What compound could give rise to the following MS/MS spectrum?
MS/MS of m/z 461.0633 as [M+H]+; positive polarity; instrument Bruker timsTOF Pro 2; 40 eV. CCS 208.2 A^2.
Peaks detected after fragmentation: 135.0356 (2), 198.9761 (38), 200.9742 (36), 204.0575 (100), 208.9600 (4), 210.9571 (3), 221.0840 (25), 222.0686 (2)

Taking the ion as [M+H]+, the neutral mass is 461.0633 - 1.0073 = 460.0560 Da.
Allowing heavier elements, C20H18BrFN4O3 fits at +3.0 ppm (RDBE 13).
MS2 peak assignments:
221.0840 C10H10FN4O+, loss of C10H9BrO2
208.9600 C9H6BrO+, loss of C11H13FN4O2
204.0575 C10H7FN3O+, loss of C10H12BrNO2
Pretty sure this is COC(=O)CC(NC(=O)c1nc(C)n(-c2ccc(F)cc2)n1)c1ccc(Br)cc1 - formula checks out as C20H18BrFN4O3.
